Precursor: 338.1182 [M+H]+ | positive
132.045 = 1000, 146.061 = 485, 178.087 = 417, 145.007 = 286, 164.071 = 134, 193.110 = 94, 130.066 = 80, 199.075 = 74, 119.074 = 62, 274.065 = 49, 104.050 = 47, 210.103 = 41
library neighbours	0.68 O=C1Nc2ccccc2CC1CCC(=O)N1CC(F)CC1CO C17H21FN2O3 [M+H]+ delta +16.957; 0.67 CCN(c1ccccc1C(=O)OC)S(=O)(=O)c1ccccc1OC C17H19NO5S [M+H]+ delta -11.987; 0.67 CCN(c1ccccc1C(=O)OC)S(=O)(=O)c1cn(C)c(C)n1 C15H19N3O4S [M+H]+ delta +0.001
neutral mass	337.1096
formula	C15H19N3O4S
fragments	178.087 C10H12NO2+; 164.071 C9H10NO2+; 146.061 C9H8NO+; 145.007 C4H5N2O2S+; 132.045 C8H6NO+
smiles	CCOC(=O)c1ccccc1N(CC)S(=O)(=O)c1cn(C)cn1
instrument	Bruker timsTOF Pro 2
collision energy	40 eV
ccs	175.2
